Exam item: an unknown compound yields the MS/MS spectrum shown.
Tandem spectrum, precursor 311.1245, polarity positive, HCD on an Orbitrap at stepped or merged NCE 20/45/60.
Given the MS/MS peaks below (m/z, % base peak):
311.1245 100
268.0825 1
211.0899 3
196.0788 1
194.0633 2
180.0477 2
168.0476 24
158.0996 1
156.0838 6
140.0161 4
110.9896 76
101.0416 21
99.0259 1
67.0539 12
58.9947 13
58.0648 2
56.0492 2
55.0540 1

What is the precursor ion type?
[M+H]+
Assigned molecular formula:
C15H22N2OS2
Connectivity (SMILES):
O=C(c1cccs1)N1CCCN(C2CCSCC2)CC1
